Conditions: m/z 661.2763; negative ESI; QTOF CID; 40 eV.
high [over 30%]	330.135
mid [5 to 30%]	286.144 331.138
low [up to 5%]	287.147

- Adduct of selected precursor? [2M-H]-
- What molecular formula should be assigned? C18H21NO5
- Annotate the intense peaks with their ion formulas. 330.135 C18H20NO5-; 286.144 C17H20NO3-
- SMILES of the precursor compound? O=C(C1CC1c1ccc2c(c1)OCCO2)N1CCCC(C(=O)O)C1
